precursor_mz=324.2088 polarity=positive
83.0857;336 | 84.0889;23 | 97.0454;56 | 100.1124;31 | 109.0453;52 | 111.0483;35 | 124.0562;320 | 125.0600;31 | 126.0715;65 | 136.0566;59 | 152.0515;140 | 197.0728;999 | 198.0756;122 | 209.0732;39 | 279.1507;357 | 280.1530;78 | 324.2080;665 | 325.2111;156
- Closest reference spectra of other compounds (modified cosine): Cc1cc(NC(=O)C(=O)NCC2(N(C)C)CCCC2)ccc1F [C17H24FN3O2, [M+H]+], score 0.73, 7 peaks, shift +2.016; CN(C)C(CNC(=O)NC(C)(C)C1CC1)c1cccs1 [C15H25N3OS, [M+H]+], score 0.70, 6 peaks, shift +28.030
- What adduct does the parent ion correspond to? [M+H]+
- Best-fit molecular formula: C17H26FN3O2
- Peak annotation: 279.1507 C15H20FN2O2+, 197.0728 C9H10FN2O2+, 152.0515 C8H7FNO+, 136.0566 C8H7FN+, 126.0715 C7H9FN+, 124.0562 C7H7FN+, 97.0454 C6H6F+, 83.0857 C6H11+
- Enter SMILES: CCC(CC)(CNC(=O)C(=O)Nc1ccc(F)c(C)c1)N(C)C
- Instrument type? Bruker timsTOF Pro 2
- Collision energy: 20/40/60 eV combined
- CCS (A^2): 185.3
